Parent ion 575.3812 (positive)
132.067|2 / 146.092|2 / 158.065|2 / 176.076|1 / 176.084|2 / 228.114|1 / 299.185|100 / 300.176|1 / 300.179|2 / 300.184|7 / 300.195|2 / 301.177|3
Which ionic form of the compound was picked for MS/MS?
[2M+Na]+
Formula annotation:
C15H24N4O
Annotation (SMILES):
Cn1ccnc1CCNC(=O)C(C1CC1)N1CCCC1
Which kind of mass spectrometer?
Bruker timsTOF Pro 2
Collision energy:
20/40/60 eV combined
Collision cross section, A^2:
245.8
